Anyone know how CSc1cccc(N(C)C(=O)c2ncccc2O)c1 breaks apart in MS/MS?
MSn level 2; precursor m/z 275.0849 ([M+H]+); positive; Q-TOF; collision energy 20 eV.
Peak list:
94.029 15
122.024 45
154.069 100
156.066 5
228.090 5
244.043 2
275.085 30
CCS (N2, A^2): 157.7
